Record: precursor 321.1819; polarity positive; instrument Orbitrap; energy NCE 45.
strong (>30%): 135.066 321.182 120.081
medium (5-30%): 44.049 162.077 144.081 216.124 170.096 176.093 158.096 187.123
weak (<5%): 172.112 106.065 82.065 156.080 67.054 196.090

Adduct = [M+H]+
Formula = C18H20N6
Groups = aniline nitrogen, benzene ring, pyrrolidine, pyrazole, pyrimidine
Smiles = Cn1ncc2c(N3CC4CN(c5ccccc5)CC4C3)ncnc21
